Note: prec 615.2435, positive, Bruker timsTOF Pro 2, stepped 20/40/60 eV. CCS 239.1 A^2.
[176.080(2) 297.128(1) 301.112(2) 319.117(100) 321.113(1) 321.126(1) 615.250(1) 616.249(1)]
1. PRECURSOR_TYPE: [2M+Na]+
2. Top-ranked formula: C16H16N4O2
3. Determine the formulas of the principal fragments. 319.117 C16H16N4NaO2+
4. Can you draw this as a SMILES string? Cc1nnc(COC(=O)c2cccc3cc[nH]c23)n1C1CC1
